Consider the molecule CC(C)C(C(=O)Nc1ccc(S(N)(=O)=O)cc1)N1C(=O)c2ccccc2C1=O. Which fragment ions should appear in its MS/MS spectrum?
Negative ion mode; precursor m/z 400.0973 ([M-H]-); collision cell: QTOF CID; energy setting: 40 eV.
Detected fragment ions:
- over 30%: 146.025 [C8H4NO2-]
- 5 to 30%: 197.003 [C7H5N2O3S-], 159.033
- up to 5%: 171.024, 133.041, 174.093 [C11H12NO-]
Collision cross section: 197.7
